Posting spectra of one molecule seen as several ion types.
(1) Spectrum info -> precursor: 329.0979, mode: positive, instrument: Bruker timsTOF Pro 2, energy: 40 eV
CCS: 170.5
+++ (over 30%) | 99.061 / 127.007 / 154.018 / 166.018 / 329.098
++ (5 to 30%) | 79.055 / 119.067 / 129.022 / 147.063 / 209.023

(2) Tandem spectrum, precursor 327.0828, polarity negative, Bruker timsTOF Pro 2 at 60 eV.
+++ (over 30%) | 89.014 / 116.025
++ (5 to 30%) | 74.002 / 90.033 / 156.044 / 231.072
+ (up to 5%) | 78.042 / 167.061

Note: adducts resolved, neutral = 328.0906 from 329.0979 as [M+H]+, 328.0901 from 327.0828 as [M-H]-.
Assigned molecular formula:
C14H15ClF2N4O
Can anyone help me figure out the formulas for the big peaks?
from the [M-H]- precursor, 116.025 C6H2N3-, 90.033 C6H4N-
Putative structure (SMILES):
C(NC(=O)C1(C(F)F)CCCC1)c1nnc2ccc(Cl)cn12
